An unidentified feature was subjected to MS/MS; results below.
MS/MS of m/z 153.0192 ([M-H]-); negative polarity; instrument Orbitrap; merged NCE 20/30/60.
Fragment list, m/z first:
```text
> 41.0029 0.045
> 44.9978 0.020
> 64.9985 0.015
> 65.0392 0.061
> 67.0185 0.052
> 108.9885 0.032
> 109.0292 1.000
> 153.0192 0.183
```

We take [M-H]-, so the intact neutral weighs 153.0192 + 1.0073 = 154.0265 Da.
Q: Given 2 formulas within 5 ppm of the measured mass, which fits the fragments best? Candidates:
C5H8F2OS +0.5 ppm, 13%
C7H6O4 -0.9 ppm, 96%
For C7H6O4, m/z 109.0292 corresponds to C6H5O2-; C5H8F2OS offers no such fragment.
Since C7H6O4 explains more fragment intensity than any rival, it was chosen (-0.9 ppm, RDBE 5).
Main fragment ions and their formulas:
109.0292 C6H5O2-, loss of carbon dioxide (CO2)
65.0392 C5H5-, loss of C2O4
Observed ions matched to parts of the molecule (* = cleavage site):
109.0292 *c1cc(O)cc(O)c1
These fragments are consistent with 3,5-DIHYDROXYBENZOIC ACID, C7H6O4 (O=C(O)c1cc(O)cc(O)c1).
What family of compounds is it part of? Benzene and substituted derivatives / Benzoic acids and derivatives
